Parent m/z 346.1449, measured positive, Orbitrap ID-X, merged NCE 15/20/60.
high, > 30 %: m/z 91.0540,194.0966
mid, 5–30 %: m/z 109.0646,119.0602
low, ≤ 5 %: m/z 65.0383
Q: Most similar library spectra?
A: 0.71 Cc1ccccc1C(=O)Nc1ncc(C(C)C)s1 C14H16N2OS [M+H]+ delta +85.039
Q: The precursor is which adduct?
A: [M+H]+
Q: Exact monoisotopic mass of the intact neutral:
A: 345.1365
Q: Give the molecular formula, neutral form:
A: C22H19NO3
Q: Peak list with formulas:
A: 194.0966 C14H12N+; 109.0646 C7H9O+; 91.0540 C7H7+; 65.0383 C5H5+
Q: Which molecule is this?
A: methyl 2-[[(4-methylphenyl)imino](phenyl)methoxy]benzoate
Q: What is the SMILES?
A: COC(=O)c1ccccc1OC(=Nc1ccc(C)cc1)c1ccccc1
